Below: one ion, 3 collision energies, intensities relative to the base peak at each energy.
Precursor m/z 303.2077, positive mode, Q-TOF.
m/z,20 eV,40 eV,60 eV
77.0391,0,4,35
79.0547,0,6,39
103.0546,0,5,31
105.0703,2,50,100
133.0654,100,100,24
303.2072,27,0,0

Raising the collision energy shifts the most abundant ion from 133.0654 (C9H9O+) to 105.0703 (C8H9+).
adduct: [M+H]+
fragments: 133.0654 C9H9O+, 105.0703 C8H9+, 103.0546 C8H7+, 79.0547 C6H7+, 77.0391 C6H5+
formula: C18H26N2O2
smiles: Cc1ccc(C(=O)N2CCN(C3CCOCC3)CC2)c(C)c1
